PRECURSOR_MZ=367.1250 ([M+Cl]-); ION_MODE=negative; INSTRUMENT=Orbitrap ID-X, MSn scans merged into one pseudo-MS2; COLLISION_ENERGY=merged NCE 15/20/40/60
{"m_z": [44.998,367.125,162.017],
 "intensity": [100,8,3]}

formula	C18H24N2O2S
precursor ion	C18H24ClN2O2S-
smiles	CC(O)(CNC(=O)NCCCc1ccccc1)Cc1ccsc1
